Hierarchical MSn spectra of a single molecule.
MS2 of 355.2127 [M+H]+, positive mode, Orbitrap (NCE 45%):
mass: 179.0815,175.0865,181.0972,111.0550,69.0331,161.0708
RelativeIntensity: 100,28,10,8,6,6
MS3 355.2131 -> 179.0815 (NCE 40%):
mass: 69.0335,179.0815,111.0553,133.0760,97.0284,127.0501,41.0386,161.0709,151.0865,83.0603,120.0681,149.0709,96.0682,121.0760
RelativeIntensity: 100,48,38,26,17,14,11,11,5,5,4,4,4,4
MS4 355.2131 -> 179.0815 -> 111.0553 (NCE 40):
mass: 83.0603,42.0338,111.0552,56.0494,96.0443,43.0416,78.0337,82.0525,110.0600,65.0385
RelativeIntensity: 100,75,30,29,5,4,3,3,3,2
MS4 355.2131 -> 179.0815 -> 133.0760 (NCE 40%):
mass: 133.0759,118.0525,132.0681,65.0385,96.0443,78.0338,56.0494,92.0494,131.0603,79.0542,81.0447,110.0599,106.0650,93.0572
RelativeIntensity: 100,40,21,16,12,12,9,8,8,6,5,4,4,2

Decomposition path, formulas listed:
C20H27N4O2+ -(C11H16N2)-> C9H11N2O2+ -(C4H4O)-> C5H7N2O+
C20H27N4O2+ -(C11H16N2)-> C9H11N2O2+ -(CH2O2)-> C8H9N2+
What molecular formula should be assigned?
C20H26N4O2
Enter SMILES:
Cn1ccnc1C1OCCC1C(=O)N1CCCN(c2ccccc2)CC1
